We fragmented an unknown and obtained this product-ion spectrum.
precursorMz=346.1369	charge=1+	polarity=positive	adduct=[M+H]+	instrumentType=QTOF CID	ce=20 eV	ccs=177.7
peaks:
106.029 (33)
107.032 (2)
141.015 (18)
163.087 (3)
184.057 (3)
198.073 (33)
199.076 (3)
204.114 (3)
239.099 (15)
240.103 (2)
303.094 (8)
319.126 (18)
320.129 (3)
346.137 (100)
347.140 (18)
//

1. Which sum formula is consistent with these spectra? C18H17F2N3O2
2. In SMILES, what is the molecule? N#Cc1ccc(CN2CCCN(C(=O)c3ccc(F)cc3F)CC2)o1
